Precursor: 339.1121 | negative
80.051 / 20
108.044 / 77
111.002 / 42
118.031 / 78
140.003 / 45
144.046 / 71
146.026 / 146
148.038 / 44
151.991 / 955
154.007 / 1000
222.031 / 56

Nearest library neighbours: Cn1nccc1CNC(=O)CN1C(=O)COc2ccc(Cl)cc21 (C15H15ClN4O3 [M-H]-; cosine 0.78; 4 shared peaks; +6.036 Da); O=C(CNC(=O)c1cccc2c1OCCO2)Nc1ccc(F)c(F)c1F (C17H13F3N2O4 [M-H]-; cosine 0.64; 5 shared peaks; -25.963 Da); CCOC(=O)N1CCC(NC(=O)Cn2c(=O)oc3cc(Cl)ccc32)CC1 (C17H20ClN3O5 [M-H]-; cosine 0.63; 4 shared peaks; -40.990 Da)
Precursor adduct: [M-H]-
Mass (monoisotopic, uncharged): 340.1190
Suggest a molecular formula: C16H21ClN2O4
Top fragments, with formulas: 154.007 C7H5ClNO-, 151.991 C7H3ClNO-, 146.026 C8H4NO2-, 118.031 C7H4NO-, 108.044 C6H6NO-
Substructure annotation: amide; lactam; methoxy; benzene ring; aryl chloride
Can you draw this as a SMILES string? O=C(NCc1ccc(OC)c(Cl)c1)C1CC(=O)N(CCOC)C1
Which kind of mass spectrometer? Bruker timsTOF Pro 2
Collision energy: 60 eV
Collision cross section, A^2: 187.0
